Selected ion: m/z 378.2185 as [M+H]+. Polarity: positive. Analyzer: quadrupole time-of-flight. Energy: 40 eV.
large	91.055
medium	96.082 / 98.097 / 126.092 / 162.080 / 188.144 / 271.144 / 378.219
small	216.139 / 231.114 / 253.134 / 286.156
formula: C23H27N3O2
rdbe: 12
groups: amide, lactam, tertiary amine, benzene ring, piperidine
smiles: CC1(C(=O)Nc2ccc3c(c2)CCC(=O)N3)CCN(Cc2ccccc2)CC1
